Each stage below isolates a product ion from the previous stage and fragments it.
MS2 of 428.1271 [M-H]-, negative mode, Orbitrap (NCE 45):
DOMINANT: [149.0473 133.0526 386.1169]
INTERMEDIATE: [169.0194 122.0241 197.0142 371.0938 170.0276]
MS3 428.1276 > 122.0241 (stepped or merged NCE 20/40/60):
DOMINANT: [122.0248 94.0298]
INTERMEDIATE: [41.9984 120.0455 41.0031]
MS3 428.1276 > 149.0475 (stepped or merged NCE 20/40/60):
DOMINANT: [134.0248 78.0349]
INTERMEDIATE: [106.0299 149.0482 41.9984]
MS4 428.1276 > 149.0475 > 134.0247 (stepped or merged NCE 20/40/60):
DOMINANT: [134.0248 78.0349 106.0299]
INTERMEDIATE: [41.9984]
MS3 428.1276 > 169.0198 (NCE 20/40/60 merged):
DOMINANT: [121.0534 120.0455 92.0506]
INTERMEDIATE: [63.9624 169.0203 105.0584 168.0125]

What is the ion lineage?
C21H22N3O5S- -(C13H15N2O3S)-> C8H7NO2- -(CH3)-> C7H4NO2-
C21H22N3O5S- -(C14H15N2O3)-> C7H7NO2S-
FORMULA: C21H23N3O5S
SMILES: c1cc(S(=O)(=O)N2CCC3(C2)C(=O)N(C)c2ccc(OC)cc23)ccc1NC(C)=O
NAME: N-[4-({5-METHOXY-1-METHYL-2-OXO-1,2-DIHYDROSPIRO[INDOLE-3,3'-PYRROLIDIN]-1'-YL}SULFONYL)PHENYL]ACETAMIDE
